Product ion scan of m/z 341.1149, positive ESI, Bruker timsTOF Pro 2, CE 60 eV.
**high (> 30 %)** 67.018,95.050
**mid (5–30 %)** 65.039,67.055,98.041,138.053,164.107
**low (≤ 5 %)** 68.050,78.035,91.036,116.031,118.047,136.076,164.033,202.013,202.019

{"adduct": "[M+H]+", "formula": "C13H19F3N2O3S", "smiles": "CN(C)S(=O)(=O)C1CN(C(=O)C=C2CCC2)CC1C(F)(F)F"}
